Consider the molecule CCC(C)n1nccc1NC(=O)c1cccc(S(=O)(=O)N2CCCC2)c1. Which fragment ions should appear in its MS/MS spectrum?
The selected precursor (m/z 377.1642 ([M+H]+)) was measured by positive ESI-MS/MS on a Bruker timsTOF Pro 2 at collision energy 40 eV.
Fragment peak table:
70.0652 410
168.9959 233
170.0718 401
185.0590 181
186.0668 611
238.0534 263
303.0914 999
321.1018 331
CCS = 195.3
